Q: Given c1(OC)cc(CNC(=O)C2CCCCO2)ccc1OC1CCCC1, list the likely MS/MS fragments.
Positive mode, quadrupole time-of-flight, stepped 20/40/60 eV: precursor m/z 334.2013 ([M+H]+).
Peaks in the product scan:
94.042 7 C6H6O+
122.037 13 C7H6O2+
137.061 100 C8H9O2+
205.123 7 C13H17O2+
